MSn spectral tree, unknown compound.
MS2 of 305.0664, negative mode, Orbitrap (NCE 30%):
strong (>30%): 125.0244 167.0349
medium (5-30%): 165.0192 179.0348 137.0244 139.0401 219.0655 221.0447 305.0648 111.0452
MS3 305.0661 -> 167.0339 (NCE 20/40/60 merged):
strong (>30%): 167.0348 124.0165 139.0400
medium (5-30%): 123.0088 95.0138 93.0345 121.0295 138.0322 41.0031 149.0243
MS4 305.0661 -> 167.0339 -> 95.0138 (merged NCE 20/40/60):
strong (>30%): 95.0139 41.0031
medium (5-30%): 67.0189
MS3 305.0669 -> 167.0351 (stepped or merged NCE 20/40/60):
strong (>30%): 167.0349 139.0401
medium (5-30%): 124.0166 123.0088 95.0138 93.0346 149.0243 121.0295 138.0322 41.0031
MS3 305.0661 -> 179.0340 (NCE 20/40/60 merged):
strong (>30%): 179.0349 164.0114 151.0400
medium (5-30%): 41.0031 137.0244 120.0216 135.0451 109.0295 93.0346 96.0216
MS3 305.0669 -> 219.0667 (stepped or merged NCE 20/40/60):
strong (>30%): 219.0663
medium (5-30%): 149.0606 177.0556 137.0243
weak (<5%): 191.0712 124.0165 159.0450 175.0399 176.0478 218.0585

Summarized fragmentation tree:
C15H13O7- -(C7H6O3)-> C8H7O4- -(C3H4O2)-> C5H3O2-
C15H13O7- -(C6H6O3)-> C9H7O4-
C15H13O7- -(C3H2O3)-> C12H11O4-
Adduct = [M-H]-
Formula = C15H14O7
Class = Flavonoids / Flavans
Np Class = Shikimates and Phenylpropanoids / Flavonoids
Name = (+)-epigallocatechin
Smiles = Oc1cc(O)c2c(c1)OC(c1cc(O)c(O)c(O)c1)C(O)C2
